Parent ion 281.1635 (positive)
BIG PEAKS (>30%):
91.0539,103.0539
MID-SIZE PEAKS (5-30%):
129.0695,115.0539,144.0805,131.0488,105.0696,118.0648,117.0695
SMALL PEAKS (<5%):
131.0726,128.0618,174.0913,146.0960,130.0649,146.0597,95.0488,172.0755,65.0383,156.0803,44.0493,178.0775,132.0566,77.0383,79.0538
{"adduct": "[M+H]+", "candidate_formulas": "C13H20F4N2 (-0.1 ppm), C11H25N2O4P (+3.7 ppm), C18H20N2O (-4.8 ppm); 7 CHNOPSFCl formulas within 5 ppm", "formula": "C18H20N2O", "diagnostic_ions": "91.0539 = benzyl/tropylium", "groups": "amide, primary amine, benzene ring", "smiles": "NCCN(Cc1ccccc1)C(=O)C1Cc2ccccc21", "instrument": "Orbitrap ID-X", "collision_energy": "60% (normalized)"}
